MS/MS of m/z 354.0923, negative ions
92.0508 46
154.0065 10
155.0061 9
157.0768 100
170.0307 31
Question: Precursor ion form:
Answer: [M-H]-
Question: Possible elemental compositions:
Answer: C10H19ClFN7O2S (+0.6 ppm), C18H17N3O3S (+1.4 ppm), C19H10FN7 (+4.0 ppm); 93 CHNOPSFCl formulas within 10 ppm
Question: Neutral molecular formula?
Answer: C18H17N3O3S
Question: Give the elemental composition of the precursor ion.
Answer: C18H16N3O3S-
Question: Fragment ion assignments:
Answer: 157.0768 C10H9N2-; 155.0061 C6H5NO2S-; 92.0508 C6H6N-
Question: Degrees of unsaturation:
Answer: 12
Question: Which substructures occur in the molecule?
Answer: amide; sulfone; benzene ring; pyrazole
Question: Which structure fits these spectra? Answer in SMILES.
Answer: Cc1c(C(=O)Nc2cccc(S(C)(=O)=O)c2)cnn1-c1ccccc1
Question: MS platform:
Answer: Bruker timsTOF Pro 2
Question: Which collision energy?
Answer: 40 eV
Question: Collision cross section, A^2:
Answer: 198.8
